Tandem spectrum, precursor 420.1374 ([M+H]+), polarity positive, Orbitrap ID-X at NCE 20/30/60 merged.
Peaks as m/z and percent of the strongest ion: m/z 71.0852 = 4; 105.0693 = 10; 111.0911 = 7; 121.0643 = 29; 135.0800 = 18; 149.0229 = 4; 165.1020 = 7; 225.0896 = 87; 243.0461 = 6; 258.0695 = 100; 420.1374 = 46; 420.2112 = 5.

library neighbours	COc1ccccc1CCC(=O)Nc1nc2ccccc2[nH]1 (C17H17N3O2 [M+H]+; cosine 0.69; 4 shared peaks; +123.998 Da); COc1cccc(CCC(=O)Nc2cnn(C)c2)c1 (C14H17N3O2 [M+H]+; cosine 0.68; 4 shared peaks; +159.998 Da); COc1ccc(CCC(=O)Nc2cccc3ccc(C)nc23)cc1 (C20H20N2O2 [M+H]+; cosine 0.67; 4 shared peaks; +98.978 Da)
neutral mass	419.1304
formula	C23H21N3O3S
fragments	258.0695 C13H12N3OS+, 135.0800 C9H11O+, 121.0643 C8H9O+, 105.0693 C8H9+
rdbe	15
groups	amide; lactam; methoxy; benzene ring; pyridine
smiles	c1cc(CCC(=O)Nc2ccc3c(c2)Sc2ncccc2C(=O)N3C)cc(OC)c1
